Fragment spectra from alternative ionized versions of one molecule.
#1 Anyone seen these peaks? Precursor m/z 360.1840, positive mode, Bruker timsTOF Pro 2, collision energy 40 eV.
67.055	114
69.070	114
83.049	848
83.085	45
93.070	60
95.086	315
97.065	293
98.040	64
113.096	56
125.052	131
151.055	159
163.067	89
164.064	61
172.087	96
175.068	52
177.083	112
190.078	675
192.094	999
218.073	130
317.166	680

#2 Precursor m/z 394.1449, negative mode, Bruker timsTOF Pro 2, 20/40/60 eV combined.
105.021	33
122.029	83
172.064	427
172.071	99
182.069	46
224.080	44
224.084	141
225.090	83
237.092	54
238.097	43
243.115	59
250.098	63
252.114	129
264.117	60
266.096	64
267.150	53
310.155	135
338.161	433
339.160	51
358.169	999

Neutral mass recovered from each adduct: 359.1767 from 360.1840 as [M+H]+, 359.1755 from 394.1449 as [M+Cl]-.
Q: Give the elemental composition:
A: C18H22FN5O2
Q: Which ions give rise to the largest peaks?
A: from the [M+H]+ precursor, 151.055 C9H8FO+, 97.065 C6H9O+, 95.086 C7H11+, 83.049 C5H7O+, 69.070 C5H9+
Q: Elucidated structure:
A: CC(C(=O)Nc1cc(-n2nnnc2C2CC2)ccc1F)C1CCOCC1
Q: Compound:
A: N-[5-(5-cyclopropyl-1H-1,2,3,4-tetrazol-1-yl)-2-fluorophenyl]-2-(oxan-4-yl)propanamide
